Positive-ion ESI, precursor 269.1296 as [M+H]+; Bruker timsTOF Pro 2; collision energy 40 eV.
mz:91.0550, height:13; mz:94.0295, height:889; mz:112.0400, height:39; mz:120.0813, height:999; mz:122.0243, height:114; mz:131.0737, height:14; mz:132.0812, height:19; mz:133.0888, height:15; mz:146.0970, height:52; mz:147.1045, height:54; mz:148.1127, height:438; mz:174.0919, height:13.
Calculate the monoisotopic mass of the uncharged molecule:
268.1212
Formula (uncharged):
C16H16N2O2
Structure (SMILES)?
Cc1ccc2c(c1)N(C(=O)c1ncccc1O)CCC2
Title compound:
2-(7-methyl-1,2,3,4-tetrahydroquinoline-1-carbonyl)pyridin-3-ol
